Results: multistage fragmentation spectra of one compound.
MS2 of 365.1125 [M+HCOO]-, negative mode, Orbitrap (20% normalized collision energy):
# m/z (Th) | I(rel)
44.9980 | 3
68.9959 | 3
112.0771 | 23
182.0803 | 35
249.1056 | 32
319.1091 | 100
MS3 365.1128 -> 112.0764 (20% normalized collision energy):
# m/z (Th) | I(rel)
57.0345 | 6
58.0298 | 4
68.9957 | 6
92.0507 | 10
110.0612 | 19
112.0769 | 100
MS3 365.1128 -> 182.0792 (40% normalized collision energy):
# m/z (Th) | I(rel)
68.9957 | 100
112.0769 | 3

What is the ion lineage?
C15H17F4N2O4- -(C9H7F4NO3)-> C6H10NO-
1. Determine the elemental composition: C14H16F4N2O2
2. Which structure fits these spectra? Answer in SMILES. c1ccc(F)cc1NC(=O)N1CCC(C(O)C(F)(F)F)CC1
